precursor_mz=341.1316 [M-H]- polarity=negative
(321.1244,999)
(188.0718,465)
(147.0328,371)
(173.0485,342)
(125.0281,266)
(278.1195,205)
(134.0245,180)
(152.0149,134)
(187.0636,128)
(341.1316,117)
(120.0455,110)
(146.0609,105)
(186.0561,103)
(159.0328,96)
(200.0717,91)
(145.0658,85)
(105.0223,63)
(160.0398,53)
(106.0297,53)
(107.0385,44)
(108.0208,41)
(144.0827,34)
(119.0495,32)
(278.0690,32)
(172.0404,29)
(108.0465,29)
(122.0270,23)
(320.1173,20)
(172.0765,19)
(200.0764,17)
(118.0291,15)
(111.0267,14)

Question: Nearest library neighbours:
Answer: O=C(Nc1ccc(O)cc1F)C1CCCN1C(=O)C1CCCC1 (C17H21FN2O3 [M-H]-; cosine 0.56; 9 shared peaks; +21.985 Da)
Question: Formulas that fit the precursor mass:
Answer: C19H19FN2O3 (+2.6 ppm), C9H20F2N8O2S (-2.7 ppm), C18H24ClFO3 (-2.7 ppm), C14H19F5N2O2 (+6.5 ppm); 66 CHNOPSFCl formulas within 10 ppm
Question: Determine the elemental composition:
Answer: C19H19FN2O3
Question: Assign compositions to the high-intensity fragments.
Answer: 321.1244 C19H17N2O3-, 188.0718 C11H10NO2-, 147.0328 C8H5NO2-
Question: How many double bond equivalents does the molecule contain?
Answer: 11
Question: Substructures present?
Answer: amide, phenol, benzene ring, piperidine, aryl fluoride
Question: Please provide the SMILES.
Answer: C1(C(=O)Nc2ccc(O)cc2F)CCCN(C(=O)c2ccccc2)C1
Question: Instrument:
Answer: Bruker timsTOF Pro 2
Question: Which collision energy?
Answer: 40 eV
Question: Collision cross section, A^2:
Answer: 177.3
